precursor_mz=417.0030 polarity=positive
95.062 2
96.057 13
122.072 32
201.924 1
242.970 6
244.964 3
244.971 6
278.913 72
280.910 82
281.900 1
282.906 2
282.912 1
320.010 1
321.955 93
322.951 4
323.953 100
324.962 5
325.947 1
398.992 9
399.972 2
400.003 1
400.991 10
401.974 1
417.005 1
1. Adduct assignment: [M+H]+
2. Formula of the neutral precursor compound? C14H14BrFN4O3S
3. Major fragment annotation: 398.992 C14H13BrFN4O2S+; 321.955 C10H10BrFNO3S+; 278.913 C8H5BrFO3S+
4. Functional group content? amide, sulfone, benzene ring, aryl fluoride, aryl bromide
5. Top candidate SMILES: CS(=O)(=O)c1cc(Br)cc(C(=O)NCCNc2cnccn2)c1F
6. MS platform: Bruker timsTOF Pro 2
7. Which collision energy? 40 eV
8. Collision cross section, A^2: 192.4
